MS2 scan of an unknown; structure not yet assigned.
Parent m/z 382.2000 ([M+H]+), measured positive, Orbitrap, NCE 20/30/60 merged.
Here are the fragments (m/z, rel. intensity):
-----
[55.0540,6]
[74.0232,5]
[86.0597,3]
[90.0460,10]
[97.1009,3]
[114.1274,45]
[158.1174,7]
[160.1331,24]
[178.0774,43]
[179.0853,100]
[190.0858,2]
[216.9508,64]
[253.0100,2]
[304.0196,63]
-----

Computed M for [M+H]+: 382.2000 - 1.0073 = 381.1927
Mass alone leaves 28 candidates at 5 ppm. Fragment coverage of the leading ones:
C24H28FNS +0.2 ppm, 55%
C13H25F2N7O4 -2.3 ppm, 54%
C23H27NO4 -3.4 ppm, 66%
C19H23N7O2 +3.7 ppm, 66%
Both C23H27NO4 and C19H23N7O2 account for the product ions equally. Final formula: C23H27NO4 (-3.4 ppm, RDBE 11).
Fragment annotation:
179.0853 C14H11+, loss of C9H17NO4
178.0774 C14H10+, loss of C9H18NO4
160.1331 C8H18NO2+, loss of C15H10O2
158.1174 C8H16NO2+, loss of C15H12O2
114.1274 C7H16N+, loss of C16H12O4
90.0460 C7H6+, loss of C16H22NO4
74.0232 C2H4NO2+, loss of C21H24O2
55.0540 C4H7+, loss of C19H21NO4
Substructures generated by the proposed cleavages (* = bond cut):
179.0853 *CC1c2ccccc2-c2ccccc21
178.0774 *CC1c2ccccc2-c2ccccc21
160.1331 *NC(CCCCCC)C(=O)O
158.1174 *NC(CCCCCC)C(=O)O
Record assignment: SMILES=CCCCCCC(NC(=O)OCC1c2ccccc2-c2ccccc21)C(=O)O; formula=C23H27NO4
